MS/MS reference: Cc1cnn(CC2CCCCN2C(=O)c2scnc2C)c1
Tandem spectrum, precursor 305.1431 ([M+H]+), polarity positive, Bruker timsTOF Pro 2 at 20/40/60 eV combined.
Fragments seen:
70.995 48
82.065 106 C5H8N+
98.006 87 C4H4NS+
98.096 20 C6H12N+
112.022 43
126.001 550 C5H4NOS+
136.088 93 C7H10N3+
151.087 406
223.090 999 C11H15N2OS+
225.088 55
305.144 25 C15H21N4OS+
Ion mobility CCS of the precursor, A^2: 170.7
